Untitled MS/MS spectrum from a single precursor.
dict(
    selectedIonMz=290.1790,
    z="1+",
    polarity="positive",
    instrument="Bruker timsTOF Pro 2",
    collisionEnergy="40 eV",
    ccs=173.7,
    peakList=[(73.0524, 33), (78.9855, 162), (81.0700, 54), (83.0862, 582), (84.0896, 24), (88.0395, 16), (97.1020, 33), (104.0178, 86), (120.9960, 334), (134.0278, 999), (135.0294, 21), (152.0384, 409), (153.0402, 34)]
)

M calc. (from [M+H]+): 290.1790 - 1.0073 = 289.1717 Da
Got 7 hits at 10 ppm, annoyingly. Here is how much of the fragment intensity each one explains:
C12H21F2N5O +1.1 ppm, 79%
C14H25ClFN3 -1.3 ppm, 51%
C14H27NO3S +1.9 ppm, 97%
C15H20FN5 +5.0 ppm, 76%
In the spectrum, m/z 120.9960 is attributed to C3H5O3S+ from C14H27NO3S, which C12H21F2N5O cannot reproduce.
With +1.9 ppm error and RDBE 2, C14H27NO3S fits the fragments better than the alternatives.
Fragments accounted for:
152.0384 C4H10NO3S+, loss of C10H18
134.0278 C4H8NO2S+, loss of C10H20O
120.9960 C3H5O3S+, loss of C11H23N
104.0178 C3H6NOS+, loss of C11H22O2
97.1020 C7H13+, loss of C7H15NO3S
83.0862 C6H11+, loss of C8H17NO3S
81.0700 C6H9+, loss of C8H19NO3S
78.9855 CH3O2S+, loss of C13H25NO
73.0524 C3H7NO+, loss of C11H21O2S
For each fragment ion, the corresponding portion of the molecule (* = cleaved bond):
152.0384 *N(C)C(=O)CS(C)(=O)=O
120.9960 *C(=O)CS(C)(=O)=O
81.0700 *C1CCC(*)CC1
78.9855 *S(C)(=O)=O
Compound: CN(C(=O)CS(C)(=O)=O)C1CCC(C(C)(C)C)CC1; Formula: C14H27NO3S
